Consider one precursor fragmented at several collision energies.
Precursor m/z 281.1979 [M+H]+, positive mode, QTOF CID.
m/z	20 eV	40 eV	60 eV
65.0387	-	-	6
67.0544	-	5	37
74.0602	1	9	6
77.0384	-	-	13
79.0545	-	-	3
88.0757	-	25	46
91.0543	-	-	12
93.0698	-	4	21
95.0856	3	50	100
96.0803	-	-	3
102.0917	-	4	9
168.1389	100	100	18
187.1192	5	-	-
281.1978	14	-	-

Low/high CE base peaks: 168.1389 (C10H18NO+) / 95.0856 (C7H11+).
fragments	168.1389 C10H18NO+; 95.0856 C7H11+; 93.0698 C7H9+; 91.0543 C7H7+; 88.0757 C4H10NO+; 67.0544 C5H7+
formula	C14H24N4O2
smiles	CN(C)c1noc(CN(CCO)C2CC3CCC2C3)n1
